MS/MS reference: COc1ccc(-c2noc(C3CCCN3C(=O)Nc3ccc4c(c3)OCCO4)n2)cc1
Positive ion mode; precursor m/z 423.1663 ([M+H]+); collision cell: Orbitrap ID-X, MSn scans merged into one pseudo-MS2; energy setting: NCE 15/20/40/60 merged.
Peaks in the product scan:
65.0385 / 3%; 70.0650 / 100%; 77.0385 / 3%; 92.0256 / 3%; 95.0490 / 3%; 98.0599 / 4%; 122.0599 / 8%; 147.0551 / 22%; 149.0709 / 5%; 175.0501 / 19%; 244.1080 / 2%; 246.1237 / 31%; 247.1076 / 6%; 423.1666 / 3%
